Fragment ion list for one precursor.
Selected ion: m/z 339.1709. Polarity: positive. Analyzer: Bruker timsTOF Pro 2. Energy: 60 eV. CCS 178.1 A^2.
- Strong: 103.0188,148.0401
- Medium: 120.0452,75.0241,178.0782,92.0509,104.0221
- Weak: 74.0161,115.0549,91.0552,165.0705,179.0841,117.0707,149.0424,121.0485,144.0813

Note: [M+H]+ assumed; M = 339.1709 - 1.0073 = 338.1636 Da.
Q: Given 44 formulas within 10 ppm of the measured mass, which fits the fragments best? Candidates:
C17H23FN2O4 -1.7 ppm, 93%
C20H22N2O3 +1.7 ppm, 93%
C14H23N6O2P +4.8 ppm, 93%
C13H19FN8O2 +6.3 ppm, 93%
Equal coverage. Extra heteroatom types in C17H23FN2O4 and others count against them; C20H22N2O3 stands (+1.7 ppm, RDBE 11).
Subformula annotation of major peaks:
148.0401 C8H6NO2+, loss of C12H17NO
120.0452 C7H6NO+, loss of C13H17NO2
115.0549 C9H7+, loss of C11H16N2O3
103.0188 C7H3O+, loss of C13H20N2O2
92.0509 C6H6N+, loss of C14H17NO3
91.0552 C7H7+, loss of C13H16N2O3; benzyl/tropylium
75.0241 C6H3+, loss of C14H20N2O3
74.0161 C6H2+, loss of C14H21N2O3
Product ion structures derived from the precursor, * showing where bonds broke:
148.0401 *C(=O)c1ccc(C(N)=O)cc1
120.0452 *c1ccc(C(N)=O)cc1
115.0549 *CC(*)c1ccccc1C
91.0552 *c1ccccc1C
Match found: C20H22N2O3 / Cc1ccccc1C1CN(C(=O)c2ccc(C(N)=O)cc2)C(C)CO1
